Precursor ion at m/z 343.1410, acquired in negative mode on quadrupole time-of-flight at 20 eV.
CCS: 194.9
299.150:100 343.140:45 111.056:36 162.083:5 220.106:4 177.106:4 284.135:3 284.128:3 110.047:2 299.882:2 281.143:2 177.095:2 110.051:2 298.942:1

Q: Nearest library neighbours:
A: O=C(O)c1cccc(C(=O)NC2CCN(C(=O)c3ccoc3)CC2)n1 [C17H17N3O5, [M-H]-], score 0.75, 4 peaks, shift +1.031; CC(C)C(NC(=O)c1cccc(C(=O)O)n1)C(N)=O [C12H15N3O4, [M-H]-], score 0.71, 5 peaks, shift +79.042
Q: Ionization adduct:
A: [M-H]-
Q: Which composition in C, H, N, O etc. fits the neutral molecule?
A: C17H20N4O4
Q: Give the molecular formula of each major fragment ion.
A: 299.150 C16H19N4O2-; 111.056 C5H7N2O-
Q: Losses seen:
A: CO2 (carbon dioxide) to 299.150
Q: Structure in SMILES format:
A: CC(C)c1nc(C2(NC(=O)c3cccc(C(=O)O)n3)CCCC2)no1
Q: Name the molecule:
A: 6-({1-[5-(propan-2-yl)-1,2,4-oxadiazol-3-yl]cyclopentyl}carbamoyl)pyridine-2-carboxylic acid
